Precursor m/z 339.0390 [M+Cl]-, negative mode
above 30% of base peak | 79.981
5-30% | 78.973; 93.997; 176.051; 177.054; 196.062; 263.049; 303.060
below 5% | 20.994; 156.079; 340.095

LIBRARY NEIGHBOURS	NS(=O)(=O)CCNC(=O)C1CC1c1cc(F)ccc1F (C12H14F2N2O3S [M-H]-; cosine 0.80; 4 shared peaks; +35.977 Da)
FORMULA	C12H14F2N2O3S
FRAGMENTS	303.060 C12H13F2N2O3S-; 263.049 C12H11N2O3S-; 176.051 C10H7FNO-; 93.997 CH4NO2S-; 79.981 H2NO2S-; 78.973 HNO2S-
GROUPS	amide, sulfonamide, benzene ring, aryl fluoride
SMILES	NS(=O)(=O)CCNC(=O)C1CC1c1cccc(F)c1F
NAME	2-(2,3-difluorophenyl)-N-(2-sulfamoylethyl)cyclopropane-1-carboxamide
INSTRUMENT	Bruker timsTOF Pro 2
COLLISION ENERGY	40 eV
CCS	239.3
